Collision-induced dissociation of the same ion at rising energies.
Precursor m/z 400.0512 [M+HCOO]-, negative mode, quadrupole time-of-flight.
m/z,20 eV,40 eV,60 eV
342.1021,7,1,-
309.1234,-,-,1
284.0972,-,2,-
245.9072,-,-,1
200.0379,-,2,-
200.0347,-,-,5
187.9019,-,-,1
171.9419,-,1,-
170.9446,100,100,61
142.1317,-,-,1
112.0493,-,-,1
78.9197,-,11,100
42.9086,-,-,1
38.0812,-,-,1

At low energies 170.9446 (C6H4BrO-) dominates the spectrum; 78.9197 (Br-) does so at high energies.
FRAGMENTS	170.9446 C6H4BrO-, 78.9197 Br-
FORMULA	C14H18BrN3O3
SMILES	CC(CNC(=O)N1CCNC(=O)C1)Oc1ccccc1Br
NAME	N-[2-(2-bromophenoxy)propyl]-3-oxopiperazine-1-carboxamide
